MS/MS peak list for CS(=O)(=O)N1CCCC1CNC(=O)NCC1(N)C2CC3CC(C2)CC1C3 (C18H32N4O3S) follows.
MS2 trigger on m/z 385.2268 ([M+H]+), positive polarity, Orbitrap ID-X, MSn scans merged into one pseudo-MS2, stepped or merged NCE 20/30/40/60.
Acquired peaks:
0-5%: [56.0494 [C3H6N+], 65.0385 [C5H5+], 119.0854 [C9H11+], 207.1491 [C12H19N2O+]]
5-30%: [84.0807 [C5H10N+], 91.0541, 127.0864 [C6H11N2O+], 162.0582 [C6H12NO2S+], 179.0848 [C6H15N2O2S+], 181.1699 [C11H21N2+], 368.1997 [C18H30N3O3S+]]
30-100%: [164.1433 [C11H18N+]]
